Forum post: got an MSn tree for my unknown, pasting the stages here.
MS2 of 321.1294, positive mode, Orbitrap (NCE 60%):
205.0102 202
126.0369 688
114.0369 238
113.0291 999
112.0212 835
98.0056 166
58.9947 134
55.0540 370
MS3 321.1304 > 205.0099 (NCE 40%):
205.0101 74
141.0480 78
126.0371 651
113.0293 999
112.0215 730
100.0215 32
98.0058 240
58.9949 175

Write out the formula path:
C13H25N2O3S2+ -(C7H16O)-> C6H9N2O2S2+
State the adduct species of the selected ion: [M+H]+
Molecular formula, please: C13H24N2O3S2
Predicted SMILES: CC(C)OC(C)(C)CS(=O)(=O)NCC(C)c1nccs1
